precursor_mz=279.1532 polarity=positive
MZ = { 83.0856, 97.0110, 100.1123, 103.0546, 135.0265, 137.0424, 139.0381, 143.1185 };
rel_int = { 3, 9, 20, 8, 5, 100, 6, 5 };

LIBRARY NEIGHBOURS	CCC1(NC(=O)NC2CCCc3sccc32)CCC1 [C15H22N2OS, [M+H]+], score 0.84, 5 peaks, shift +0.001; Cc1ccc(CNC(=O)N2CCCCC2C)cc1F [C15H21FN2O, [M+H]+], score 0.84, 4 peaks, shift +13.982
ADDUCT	[M+H]+
NEUTRAL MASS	278.1453
CANDIDATE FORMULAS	C15H22N2OS (+2.3 ppm), C7H18F4N6O (-6.8 ppm), C12H26N2OS2 (-9.8 ppm); 18 CHNOPSFCl formulas within 10 ppm
FORMULA	C15H22N2OS
PRECURSOR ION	C15H23N2OS+
FRAGMENTS	143.1185 C7H15N2O+, 137.0424 C8H9S+, 135.0265 C8H7S+, 100.1123 C6H14N+, 97.0110 C5H5S+
SMILES	CCC1(CNC(=O)NC2CCCc3sccc32)CC1
INSTRUMENT	Bruker timsTOF Pro 2
COLLISION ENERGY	40 eV
CCS	163.8
